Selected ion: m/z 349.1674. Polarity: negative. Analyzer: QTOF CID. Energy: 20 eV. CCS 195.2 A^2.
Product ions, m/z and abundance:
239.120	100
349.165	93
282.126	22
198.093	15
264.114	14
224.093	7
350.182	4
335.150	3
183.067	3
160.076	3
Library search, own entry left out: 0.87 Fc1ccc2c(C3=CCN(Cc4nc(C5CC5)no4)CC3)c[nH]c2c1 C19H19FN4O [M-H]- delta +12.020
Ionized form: [M-H]-
Enter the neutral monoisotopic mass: 350.1743
Which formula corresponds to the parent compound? C20H22N4O2
What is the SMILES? COc1ccc2[nH]cc(C3=CCN(Cc4nc(C5CC5)no4)CC3)c2c1
Library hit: 3-{1-[(3-cyclopropyl-1,2,4-oxadiazol-5-yl)methyl]-1,2,3,6-tetrahydropyridin-4-yl}-5-methoxy-1H-indole
